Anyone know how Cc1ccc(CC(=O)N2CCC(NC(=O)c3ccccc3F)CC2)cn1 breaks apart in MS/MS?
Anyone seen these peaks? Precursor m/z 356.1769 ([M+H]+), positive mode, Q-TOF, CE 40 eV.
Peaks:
mz	norm. int.
77.039	0.03
84.081	0.43
95.029	0.06
106.065	0.45
108.080	0.03
123.025	1.00
134.061	0.79
140.051	0.05
206.098	0.03
217.134	0.08
223.124	0.10
356.177	0.18
